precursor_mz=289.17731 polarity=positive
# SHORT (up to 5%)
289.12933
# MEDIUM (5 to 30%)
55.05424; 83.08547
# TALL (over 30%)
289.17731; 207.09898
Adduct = [M+H]+
Formula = C14H20N6O
Smiles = CN(C(=O)c1n[nH]nc1-c1ccnn1C)C1CC(C)(C)C1
Instrument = Orbitrap ID-X
Collision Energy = NCE 20
